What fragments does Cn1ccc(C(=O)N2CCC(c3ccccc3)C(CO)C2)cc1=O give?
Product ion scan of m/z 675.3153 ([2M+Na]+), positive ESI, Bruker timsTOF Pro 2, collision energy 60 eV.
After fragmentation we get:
349.153 100 C19H22N2NaO3+; 136.040 9 C7H6NO2+; 158.095 8 C9H13NNa+; 136.037 6 C5H7NNaO2+; 155.117 4; 151.107 4; 298.050 4; 108.042 3 C4H7NNaO+; 123.116 3; 155.120 3; 137.130 3; 78.034 2 C5H4N+
Collision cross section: 256.4
